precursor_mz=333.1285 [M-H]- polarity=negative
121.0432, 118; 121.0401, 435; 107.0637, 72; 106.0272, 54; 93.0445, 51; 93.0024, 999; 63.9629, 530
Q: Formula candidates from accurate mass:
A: C8H24FN6O3PS (+1.7 ppm), C17H22N2O3S (+2.0 ppm), C13H26F3O2PS (+4.4 ppm); 62 CHNOPSFCl formulas within 10 ppm
Q: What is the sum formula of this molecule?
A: C17H22N2O3S
Q: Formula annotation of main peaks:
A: 93.0024 C2H5O2S-; 63.9629 O2S-
Q: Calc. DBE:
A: 8
Q: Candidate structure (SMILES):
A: c1ccc(C(C)Nc2ccc(NS(=O)(=O)CC)c(OC)c2)cc1
Q: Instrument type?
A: Bruker timsTOF Pro 2
Q: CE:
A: 60 eV
Q: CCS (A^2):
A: 184.5
